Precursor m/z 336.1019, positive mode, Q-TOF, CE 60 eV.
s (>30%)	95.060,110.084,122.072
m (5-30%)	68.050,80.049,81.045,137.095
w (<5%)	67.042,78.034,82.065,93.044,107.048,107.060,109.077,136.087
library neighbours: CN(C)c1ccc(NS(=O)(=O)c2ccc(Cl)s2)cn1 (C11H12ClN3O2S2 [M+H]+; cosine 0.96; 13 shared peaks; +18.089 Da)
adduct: [M+H]+
candidate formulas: C13H11F2N7O2 (+1.2 ppm), C15H17N3O4S (+1.9 ppm), C18H16F3NS (-2.8 ppm), C14H19ClFNO5 (+3.1 ppm), C10H24Cl2N3O3P (+4.1 ppm); 76 CHNOPSFCl formulas within 10 ppm
formula: C15H17N3O4S
smiles: COC(=O)c1ccc(S(=O)(=O)Nc2ccc(N(C)C)nc2)cc1
